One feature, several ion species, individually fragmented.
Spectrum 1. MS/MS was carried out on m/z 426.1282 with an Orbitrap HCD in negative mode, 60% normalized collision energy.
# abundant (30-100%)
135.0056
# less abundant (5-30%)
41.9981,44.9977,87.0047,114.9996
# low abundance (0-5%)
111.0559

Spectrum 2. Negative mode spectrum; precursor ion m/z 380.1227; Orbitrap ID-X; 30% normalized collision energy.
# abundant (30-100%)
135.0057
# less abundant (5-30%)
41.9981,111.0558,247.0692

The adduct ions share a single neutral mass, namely 381.1300 from 426.1282 as [M+HCOO]-, 381.1300 from 380.1227 as [M-H]-.
- What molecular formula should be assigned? C18H18F3N3O3
- Note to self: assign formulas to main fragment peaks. from the [M+HCOO]- precursor, 114.9996 C5HF2O-, 111.0559 C5H7N2O-, 87.0047 C4HF2-, 41.9981 CNO-
- Tentative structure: Cc1ccc(NC(=O)N2CCN(C(=O)c3ccoc3C(F)(F)F)CC2)cc1
